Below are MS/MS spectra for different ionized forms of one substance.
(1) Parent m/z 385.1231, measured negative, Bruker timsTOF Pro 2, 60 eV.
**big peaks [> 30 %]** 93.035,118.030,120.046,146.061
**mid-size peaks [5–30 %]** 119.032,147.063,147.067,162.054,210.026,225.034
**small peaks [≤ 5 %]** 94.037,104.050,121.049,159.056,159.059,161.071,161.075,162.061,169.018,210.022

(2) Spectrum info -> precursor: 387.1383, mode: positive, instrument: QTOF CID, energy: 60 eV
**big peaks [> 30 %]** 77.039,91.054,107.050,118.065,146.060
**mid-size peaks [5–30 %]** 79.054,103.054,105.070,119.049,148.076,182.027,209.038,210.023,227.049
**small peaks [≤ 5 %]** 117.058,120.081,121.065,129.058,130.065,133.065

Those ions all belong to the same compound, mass 386.1304 from 385.1231 as [M-H]-, 386.1310 from 387.1383 as [M+H]+.
formula	C20H22N2O4S
fragments	from the [M-H]- precursor, 225.034 C9H9N2O3S-; 146.061 C9H8NO-; 120.046 C7H6NO-; 118.030 C7H4NO-; 93.035 C6H5O-
smiles	O=C1NCCc2ccc(S(=O)(=O)NCc3ccccc3OCC3CC3)cc21
